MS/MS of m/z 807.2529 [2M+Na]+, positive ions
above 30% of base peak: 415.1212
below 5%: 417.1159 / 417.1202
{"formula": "C21H20N4O2S", "precursor_ion": "C42H40N8NaO4S2+", "instrument": "Bruker timsTOF Pro 2", "collision_energy": "20 eV", "ccs": "269.5"}
